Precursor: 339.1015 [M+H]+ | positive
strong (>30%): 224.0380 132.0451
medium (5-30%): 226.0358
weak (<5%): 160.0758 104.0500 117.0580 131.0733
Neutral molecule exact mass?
338.0936
Which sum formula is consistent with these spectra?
C15H18N2O5S
Annotated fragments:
224.0380 C10H10NO3S+; 160.0758 C10H10NO+; 132.0451 C8H6NO+
Give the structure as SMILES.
O=C(O)C1CCCN1C(=O)c1ccc(N2CCCS2(=O)=O)cc1
Instrument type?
Bruker timsTOF Pro 2
Which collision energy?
40 eV
Collision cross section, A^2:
180.5
